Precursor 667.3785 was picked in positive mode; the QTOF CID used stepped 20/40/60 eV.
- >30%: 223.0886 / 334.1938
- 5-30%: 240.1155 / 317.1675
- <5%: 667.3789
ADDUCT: [2M+H]+
FORMULA: C18H24FN3O2
PRECURSOR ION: C36H49F2N6O4+
SMILES: CC(=O)Nc1ccc(F)c(C(=O)N2CCNC3(CCCCC3)C2)c1
NAME: N-(3-{1,4-diazaspiro[5.5]undecane-4-carbonyl}-4-fluorophenyl)acetamide
